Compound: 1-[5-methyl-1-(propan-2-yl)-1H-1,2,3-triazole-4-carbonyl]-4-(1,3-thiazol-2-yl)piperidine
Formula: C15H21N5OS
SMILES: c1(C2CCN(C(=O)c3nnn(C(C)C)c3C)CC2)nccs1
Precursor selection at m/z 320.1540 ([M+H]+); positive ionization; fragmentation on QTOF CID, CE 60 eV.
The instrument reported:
80.050=34% C5H6N+; 82.030=18% C4H4NO+; 82.066=61% C5H8N+; 84.045=100% C4H6NO+; 86.007=39% C3H4NS+; 94.066=62% C6H8N+; 95.073=19% C6H9N+; 96.081=38% C6H10N+; 98.007=41% C4H4NS+; 108.081=71%; 110.036=51% C4H4N3O+; 110.097=44%; 123.014=49% C6H5NS+; 124.022=60% C6H6NS+; 136.022=57% C7H6NS+; 137.030=46% C7H7NS+; 138.038=45% C7H8NS+; 150.038=30% C8H8NS+; 152.054=44% C8H10NS+
